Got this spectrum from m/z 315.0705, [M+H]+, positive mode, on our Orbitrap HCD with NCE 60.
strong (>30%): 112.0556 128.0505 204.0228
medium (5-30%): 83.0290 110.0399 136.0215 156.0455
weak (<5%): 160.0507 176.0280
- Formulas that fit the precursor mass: C11H17Cl2F5 (+1.5 ppm), C15H11FN4OS (-1.7 ppm), C9H10F4N4O4 (-1.9 ppm); 35 CHNOPSFCl formulas within 5 ppm
- Formula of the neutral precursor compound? C15H11FN4OS
- What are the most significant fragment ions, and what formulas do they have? 204.0228 C9H6N3OS+, 112.0556 C6H7FN+, 110.0399 C6H5FN+
- Translate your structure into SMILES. Cc1cnc(C(=O)Nc2nc(-c3ccccn3)cs2)c(F)c1
